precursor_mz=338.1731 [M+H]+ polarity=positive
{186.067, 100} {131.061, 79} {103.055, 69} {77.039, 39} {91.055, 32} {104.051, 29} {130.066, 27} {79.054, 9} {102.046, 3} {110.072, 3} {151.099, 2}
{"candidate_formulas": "C14H28FN3OS2 (+0.1 ppm), C17H19N7O (+2.1 ppm), C16H26F3NOS (-8.6 ppm), C10H24N7O4P (+9.1 ppm); 38 CHNOPSFCl formulas within 10 ppm", "formula": "C17H19N7O", "fragments": "186.067 C10H8N3O+, 110.072 C5H8N3+, 91.055 C7H7+, 79.054 C6H7+, 77.039 C6H5+", "diagnostic_ions": "77.039 = phenyl", "smiles": "CCc1nnc2n1CCN(C(=O)c1cnn(-c3cccc(C)c3)n1)C2", "instrument": "Bruker timsTOF Pro 2", "collision_energy": "60 eV", "ccs": "189.3"}
